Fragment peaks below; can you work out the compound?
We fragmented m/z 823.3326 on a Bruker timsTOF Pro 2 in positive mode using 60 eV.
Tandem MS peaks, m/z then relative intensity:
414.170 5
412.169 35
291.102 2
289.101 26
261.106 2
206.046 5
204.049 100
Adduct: [2M+H]+
Formula: C22H25N3O3S
Name: 2-(N-ethyl-1-{3,4,6-trimethylthieno[2,3-b]pyridin-2-yl}formamido)-N-(3-methoxyphenyl)acetamide
Smiles: C(C)N(CC(=O)Nc1cccc(OC)c1)C(=O)c1sc2nc(C)cc(C)c2c1C
